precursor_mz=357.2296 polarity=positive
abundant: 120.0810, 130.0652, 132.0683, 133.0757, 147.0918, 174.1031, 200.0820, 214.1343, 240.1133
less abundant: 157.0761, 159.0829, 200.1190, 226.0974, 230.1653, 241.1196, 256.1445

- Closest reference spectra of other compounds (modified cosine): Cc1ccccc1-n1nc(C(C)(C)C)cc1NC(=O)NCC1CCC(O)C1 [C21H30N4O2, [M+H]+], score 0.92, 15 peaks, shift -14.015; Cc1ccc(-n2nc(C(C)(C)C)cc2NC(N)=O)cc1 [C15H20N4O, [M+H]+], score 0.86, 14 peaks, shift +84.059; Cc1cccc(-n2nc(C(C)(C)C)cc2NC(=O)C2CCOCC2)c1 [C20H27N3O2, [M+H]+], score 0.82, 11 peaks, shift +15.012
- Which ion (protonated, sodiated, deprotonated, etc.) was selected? [M+H]+
- Exact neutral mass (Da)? 356.2212
- What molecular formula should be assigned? C20H28N4O2
- Determine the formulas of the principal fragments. 256.1445 C15H18N3O+, 240.1133 C14H14N3O+, 230.1653 C14H20N3+, 226.0974 C13H12N3O+, 214.1343 C13H16N3+, 200.0820 C11H10N3O+, 174.1031 C10H12N3+, 157.0761 C10H9N2+
- rdbe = 9
- Proposed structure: Cc1cccc(-n2nc(C(C)(C)C)cc2NC(=O)NC2CCOCC2)c1
- Instrument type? Bruker timsTOF Pro 2
- Which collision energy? 60 eV
- CCS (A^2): 202.2
